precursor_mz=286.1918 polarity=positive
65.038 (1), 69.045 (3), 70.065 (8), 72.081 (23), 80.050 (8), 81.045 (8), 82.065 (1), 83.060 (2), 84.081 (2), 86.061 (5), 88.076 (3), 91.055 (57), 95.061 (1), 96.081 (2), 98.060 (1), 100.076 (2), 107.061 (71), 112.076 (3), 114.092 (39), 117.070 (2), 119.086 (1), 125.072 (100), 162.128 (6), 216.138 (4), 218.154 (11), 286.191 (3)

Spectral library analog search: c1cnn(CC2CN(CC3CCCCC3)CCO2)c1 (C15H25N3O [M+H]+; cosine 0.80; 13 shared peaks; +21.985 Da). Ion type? [M+H]+. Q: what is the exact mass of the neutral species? 285.1841. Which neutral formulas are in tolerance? C17H23N3O (+1.4 ppm), C7H21F2N9O (+2.8 ppm), C16H28ClNO (-5.0 ppm), C12H23F4N3 (+6.0 ppm); 10 CHNOPSFCl formulas within 10 ppm. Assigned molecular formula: C17H23N3O. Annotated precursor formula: C17H24N3O+. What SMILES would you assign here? c1ccc(CCCN2CCOC(Cn3cccn3)C2)cc1. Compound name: 4-(3-phenylpropyl)-2-[(1H-pyrazol-1-yl)methyl]morpholine. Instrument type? Bruker timsTOF Pro 2. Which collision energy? 40 eV. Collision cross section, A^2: 162.2.
